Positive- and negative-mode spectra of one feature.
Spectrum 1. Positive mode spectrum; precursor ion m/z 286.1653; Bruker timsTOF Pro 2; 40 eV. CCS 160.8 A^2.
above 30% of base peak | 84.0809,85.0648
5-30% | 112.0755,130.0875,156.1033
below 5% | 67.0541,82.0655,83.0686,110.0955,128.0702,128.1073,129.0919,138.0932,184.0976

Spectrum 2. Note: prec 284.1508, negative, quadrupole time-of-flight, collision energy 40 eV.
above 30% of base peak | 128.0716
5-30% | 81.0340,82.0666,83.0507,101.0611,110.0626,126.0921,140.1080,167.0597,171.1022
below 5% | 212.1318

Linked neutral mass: 285.1580 from 286.1653 as [M+H]+, 285.1581 from 284.1508 as [M-H]-
Which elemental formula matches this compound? C14H23NO5. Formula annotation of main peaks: from the [M-H]- precursor, 140.1080 C8H14NO-, 128.0716 C6H10NO2-, 83.0507 C5H7O-, 82.0666 C5H8N-, 81.0340 C5H5O-. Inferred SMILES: CC(OCC1CCCO1)C(=O)N1CCCC1(C)C(=O)O. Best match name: 2-methyl-1-{2-[(oxolan-2-yl)methoxy]propanoyl}pyrrolidine-2-carboxylic acid.
